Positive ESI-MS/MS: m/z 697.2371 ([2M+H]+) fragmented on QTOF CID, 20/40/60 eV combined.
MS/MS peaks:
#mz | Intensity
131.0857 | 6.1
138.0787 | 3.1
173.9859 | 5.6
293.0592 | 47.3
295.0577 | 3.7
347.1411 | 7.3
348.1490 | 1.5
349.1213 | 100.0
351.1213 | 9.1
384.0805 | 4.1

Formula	C17H20N2O4S
Fragments	349.1213 C17H21N2O4S+, 293.0592 C13H13N2O4S+, 131.0857 C10H11+
Name	4-(5-tert-butyl-2,3-dihydro-1H-indole-1-carbonyl)furan-2-sulfonamide
Smiles	c1oc(S(N)(=O)=O)cc1C(=O)N1CCc2cc(C(C)(C)C)ccc21
